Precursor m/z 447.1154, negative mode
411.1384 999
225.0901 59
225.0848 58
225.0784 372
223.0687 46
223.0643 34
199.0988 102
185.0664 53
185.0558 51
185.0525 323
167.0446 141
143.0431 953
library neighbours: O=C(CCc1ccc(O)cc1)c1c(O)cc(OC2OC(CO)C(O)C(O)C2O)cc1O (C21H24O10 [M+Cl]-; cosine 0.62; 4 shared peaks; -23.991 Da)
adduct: [M+Cl]-
neutral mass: 412.1459
formula: C20H18F2N6O2
fragments: 411.1384 C20H17F2N6O2-; 225.0848 C11H11F2N2O-; 225.0784 C12H9N4O-; 223.0687 C11H9F2N2O-; 199.0988 C11H11N4-; 143.0431 C6H5F2N2-
smiles: CC(=O)Nc1cc(F)c(F)cc1NC(=O)CCc1c(C)nc2c(C#N)cnn2c1C
instrument: Bruker timsTOF Pro 2
collision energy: 20/40/60 eV combined
ccs: 202.7
